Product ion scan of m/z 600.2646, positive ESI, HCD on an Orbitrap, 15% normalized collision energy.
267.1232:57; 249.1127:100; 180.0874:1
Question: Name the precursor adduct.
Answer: [M+NH4]+
Question: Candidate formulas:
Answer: C28H38O13 (-0.8 ppm), C28H32ClF5N6 (+1.8 ppm), C20H44FN4O8PS2 (-2.5 ppm), C26H37F3O11 (+3.4 ppm), C28H40FN2O6PS (-3.6 ppm); 294 CHNOPSFCl formulas within 5 ppm
Question: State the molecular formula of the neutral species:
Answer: C28H38O13
Question: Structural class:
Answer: Lignans, neolignans and related compounds > Lignan glycosides
Question: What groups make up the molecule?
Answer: phenol, alcohol, methoxy, glycoside, benzene ring
Question: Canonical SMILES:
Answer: OCC1OC(Oc2c(OC)cc3c(c2OC)CC(CO)C(CO)C3c2cc(OC)c(O)c(OC)c2)C(O)C(O)C1O
